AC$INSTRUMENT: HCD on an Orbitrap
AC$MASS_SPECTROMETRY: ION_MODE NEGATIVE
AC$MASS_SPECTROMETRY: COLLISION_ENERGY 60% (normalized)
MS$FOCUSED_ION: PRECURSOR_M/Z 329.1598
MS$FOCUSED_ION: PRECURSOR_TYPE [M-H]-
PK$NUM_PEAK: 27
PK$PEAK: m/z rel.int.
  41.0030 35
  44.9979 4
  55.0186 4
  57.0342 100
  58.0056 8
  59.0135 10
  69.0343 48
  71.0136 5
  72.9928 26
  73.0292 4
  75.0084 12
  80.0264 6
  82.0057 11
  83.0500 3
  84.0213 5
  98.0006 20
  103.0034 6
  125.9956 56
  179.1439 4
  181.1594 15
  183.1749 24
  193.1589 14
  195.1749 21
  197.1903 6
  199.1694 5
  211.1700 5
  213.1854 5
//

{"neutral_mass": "330.1679", "formula": "C16H26O7", "class": "Tricarboxylic acids and derivatives", "groups": "carboxylic acid; lactone; alcohol; long alkyl chain", "smiles": "C(CCCCC)CCCCC1C(=O)OC(C(=O)O)C1(O)C(=O)O"}
